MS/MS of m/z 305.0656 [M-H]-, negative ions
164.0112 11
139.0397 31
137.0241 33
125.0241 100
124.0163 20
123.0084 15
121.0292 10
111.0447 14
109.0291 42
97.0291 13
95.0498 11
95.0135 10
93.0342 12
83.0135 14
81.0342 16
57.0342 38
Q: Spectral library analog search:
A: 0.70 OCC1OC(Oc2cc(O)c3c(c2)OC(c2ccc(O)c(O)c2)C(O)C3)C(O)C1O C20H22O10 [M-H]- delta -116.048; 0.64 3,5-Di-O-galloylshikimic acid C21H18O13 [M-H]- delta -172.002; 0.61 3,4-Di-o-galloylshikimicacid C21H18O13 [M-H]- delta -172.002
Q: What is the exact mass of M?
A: 306.0740
Q: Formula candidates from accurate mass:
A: C13H16F2O4S (-2.8 ppm), C11H22Cl2FO2P (+3.4 ppm), C15H14O7 (-3.5 ppm), C19H14O2S (+4.7 ppm); 32 CHNOPSFCl formulas within 5 ppm
Q: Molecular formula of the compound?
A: C15H14O7
Q: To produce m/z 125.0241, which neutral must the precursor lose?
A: C9H8O4
Q: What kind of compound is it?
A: Phenylpropanoids and polyketides > Flavonoids > Flavans
Q: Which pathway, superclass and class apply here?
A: Shikimates and Phenylpropanoids / Flavonoids / Flavan-3-ols
Q: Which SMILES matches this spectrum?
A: Oc1cc(O)c2c(c1)OC(c1cc(O)c(O)c(O)c1)C(O)C2
Q: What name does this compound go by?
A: (-)-Epigallocatechin
Q: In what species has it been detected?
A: Camellia sinensis, Vitis vinifera, Acacia mearnsii and 150 more
Q: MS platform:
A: Orbitrap ID-X
Q: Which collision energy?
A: NCE 60
